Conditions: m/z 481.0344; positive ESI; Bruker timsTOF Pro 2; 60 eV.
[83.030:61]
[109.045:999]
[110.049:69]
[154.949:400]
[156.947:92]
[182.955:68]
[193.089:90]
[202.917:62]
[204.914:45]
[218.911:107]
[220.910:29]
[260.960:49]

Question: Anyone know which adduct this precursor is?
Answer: [M+H]+
Question: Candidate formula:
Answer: C19H18BrFN4O3S
Question: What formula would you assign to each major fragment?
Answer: 218.911 C6H4BrO2S+, 154.949 C6H4Br+, 109.045 C7H6F+
Question: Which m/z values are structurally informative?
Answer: 109.045 = fluorobenzyl
Question: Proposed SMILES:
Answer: O=C(CCCS(=O)(=O)c1cccc(Br)c1)Nc1ncn(Cc2cccc(F)c2)n1
